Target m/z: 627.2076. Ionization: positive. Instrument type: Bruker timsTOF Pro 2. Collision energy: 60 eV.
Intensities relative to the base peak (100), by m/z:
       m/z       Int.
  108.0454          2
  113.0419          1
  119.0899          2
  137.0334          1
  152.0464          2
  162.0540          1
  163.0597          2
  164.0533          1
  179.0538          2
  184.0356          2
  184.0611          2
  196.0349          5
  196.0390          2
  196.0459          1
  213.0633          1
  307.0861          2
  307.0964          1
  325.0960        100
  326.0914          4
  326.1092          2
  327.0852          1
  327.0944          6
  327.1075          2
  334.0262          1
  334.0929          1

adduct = [2M+Na]+
neutral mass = 302.1089
formula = C16H18N2O2S
rdbe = 9
smiles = O=C(NCC1(O)CCSCC1)c1ccc2ccccc2n1
